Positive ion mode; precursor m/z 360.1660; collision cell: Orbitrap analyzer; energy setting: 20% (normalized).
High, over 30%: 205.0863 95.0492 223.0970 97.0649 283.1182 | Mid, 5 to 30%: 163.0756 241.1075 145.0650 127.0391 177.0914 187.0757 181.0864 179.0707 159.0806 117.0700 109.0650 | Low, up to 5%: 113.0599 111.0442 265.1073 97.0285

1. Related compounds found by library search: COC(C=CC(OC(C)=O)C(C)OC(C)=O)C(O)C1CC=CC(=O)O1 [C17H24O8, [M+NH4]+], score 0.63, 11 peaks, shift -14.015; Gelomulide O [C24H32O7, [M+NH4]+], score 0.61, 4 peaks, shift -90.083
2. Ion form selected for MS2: [M+NH4]+
3. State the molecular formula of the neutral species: C16H22O8
4. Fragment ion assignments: 223.0970 C12H15O4+, 205.0863 C12H13O3+, 95.0492 C6H7O+
5. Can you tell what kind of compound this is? Tricarboxylic acids and derivatives
6. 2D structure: CC(=O)OC(C)C(C=CC(O)C(O)C1CC=CC(=O)O1)OC(C)=O
7. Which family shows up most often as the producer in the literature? Lamiaceae
